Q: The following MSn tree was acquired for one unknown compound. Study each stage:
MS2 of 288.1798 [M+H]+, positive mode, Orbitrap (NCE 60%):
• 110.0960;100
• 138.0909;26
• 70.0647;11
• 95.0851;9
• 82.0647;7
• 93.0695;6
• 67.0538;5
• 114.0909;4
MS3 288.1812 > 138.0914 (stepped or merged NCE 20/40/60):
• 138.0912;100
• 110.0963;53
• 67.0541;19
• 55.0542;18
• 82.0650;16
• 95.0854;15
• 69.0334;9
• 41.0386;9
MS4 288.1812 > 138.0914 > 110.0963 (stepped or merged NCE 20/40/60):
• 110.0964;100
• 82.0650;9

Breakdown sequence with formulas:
C14H26NO5+ -(C6H14O4)-> C8H12NO+ -(CO)-> C7H12N+
formula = C14H25NO5
smiles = COC(=O)C(C)C(O)C1CCCN1C(=O)OC(C)(C)C
name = N-Boc-dolaproine-methyl
